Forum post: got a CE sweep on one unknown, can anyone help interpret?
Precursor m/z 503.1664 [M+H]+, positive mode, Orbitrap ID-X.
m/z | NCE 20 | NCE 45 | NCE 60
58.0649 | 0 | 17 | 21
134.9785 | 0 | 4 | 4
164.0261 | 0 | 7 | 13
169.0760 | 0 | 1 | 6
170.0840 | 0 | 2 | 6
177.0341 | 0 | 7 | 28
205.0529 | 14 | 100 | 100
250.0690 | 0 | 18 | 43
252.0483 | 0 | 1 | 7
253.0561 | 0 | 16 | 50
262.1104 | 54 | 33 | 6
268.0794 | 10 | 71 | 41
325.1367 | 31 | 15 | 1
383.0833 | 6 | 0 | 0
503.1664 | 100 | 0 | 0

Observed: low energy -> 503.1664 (C28H28ClN4OS+) base peak; high energy -> 205.0529 (C11H10ClN2+) base peak.
{"formula": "C28H27ClN4OS", "smiles": "Cc1ccc(NCCN(C)CCNc2ccnc3cc(Cl)ccc23)c2c(=O)c3ccccc3sc12"}
